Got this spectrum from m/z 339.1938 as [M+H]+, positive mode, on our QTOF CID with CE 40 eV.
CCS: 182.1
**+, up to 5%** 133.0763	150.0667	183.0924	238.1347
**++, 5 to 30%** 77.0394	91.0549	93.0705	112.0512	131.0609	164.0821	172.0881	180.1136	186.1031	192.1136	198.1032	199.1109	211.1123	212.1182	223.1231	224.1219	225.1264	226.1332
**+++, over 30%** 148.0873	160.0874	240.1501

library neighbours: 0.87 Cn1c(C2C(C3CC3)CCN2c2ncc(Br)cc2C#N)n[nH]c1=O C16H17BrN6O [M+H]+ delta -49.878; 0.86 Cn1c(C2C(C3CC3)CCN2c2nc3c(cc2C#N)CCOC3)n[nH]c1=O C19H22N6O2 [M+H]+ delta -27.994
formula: C18H22N6O
smiles: Cc1cc(C)c(C#N)c(N2CCC(C3CC3)C2c2n[nH]c(=O)n2C)n1
